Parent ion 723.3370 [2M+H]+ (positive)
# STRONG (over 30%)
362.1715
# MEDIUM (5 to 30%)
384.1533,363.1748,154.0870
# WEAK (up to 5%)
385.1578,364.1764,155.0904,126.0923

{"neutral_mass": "361.1638", "formula": "C18H23N3O5", "precursor_ion": "C36H47N6O10+", "name": "methyl 2-({3-[2-(2-oxopyrrolidin-1-yl)butanamido]phenyl}formamido)acetate", "smiles": "CCC(C(=O)Nc1cccc(C(=O)NCC(=O)OC)c1)N1CCCC1=O", "instrument": "Bruker timsTOF Pro 2", "collision_energy": "20 eV", "ccs": "260.1"}
